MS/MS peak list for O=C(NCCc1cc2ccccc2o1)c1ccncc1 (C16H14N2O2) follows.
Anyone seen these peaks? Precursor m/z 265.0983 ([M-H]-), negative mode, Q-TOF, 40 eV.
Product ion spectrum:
Intense [30-100%]: 131.050 [C9H7O-] | Moderate [5-30%]: 130.042 [C9H6O-]
Collision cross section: 167.3
